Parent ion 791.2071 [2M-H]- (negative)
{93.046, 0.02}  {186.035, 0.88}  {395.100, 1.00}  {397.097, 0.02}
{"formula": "C17H18F2N4O3S", "rdbe": "10", "smiles": "CNS(=O)(=O)c1ccc(NC(=O)NCC2(c3ccc(F)cc3F)CC2)nc1", "instrument": "Bruker timsTOF Pro 2", "collision_energy": "20/40/60 eV combined", "ccs": "259.5"}
